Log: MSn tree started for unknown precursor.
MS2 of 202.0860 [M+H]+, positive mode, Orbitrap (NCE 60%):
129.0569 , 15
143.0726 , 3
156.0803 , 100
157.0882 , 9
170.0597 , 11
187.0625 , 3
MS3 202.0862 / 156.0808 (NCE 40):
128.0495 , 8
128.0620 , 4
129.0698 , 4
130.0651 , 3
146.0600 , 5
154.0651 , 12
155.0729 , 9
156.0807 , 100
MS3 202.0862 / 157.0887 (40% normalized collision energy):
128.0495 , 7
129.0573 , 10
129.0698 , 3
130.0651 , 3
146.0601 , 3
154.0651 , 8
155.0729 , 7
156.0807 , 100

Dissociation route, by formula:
C12H12NO2+, minus CH2O2 gives C11H10N+
C12H12NO2+, minus CHO2 gives C11H11N+
{"formula": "C12H11NO2", "smiles": "O=C(O)C(C)c1cnc2ccccc2c1", "name": "2-(quinolin-3-yl)propanoic acid"}
